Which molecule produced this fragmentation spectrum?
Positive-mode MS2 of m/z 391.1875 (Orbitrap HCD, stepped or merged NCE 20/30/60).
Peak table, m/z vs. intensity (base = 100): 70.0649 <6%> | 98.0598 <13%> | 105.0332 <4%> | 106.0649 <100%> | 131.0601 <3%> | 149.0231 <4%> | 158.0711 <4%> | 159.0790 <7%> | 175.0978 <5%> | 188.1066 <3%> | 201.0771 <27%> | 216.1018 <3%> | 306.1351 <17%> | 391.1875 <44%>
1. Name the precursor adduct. [M+H]+
2. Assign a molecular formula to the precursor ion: C21H23N6O2+
3. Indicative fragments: 70.0649 = pyrrolinium (proline/pyrrolidine immonium)
4. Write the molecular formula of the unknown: C21H22N6O2
5. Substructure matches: lactam, urea, benzene ring, pyridine, imidazole
6. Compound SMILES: O=C(NCc1ccc(-n2ccnc2)nc1)Nc1ccc(CN2CCCC2=O)cc1
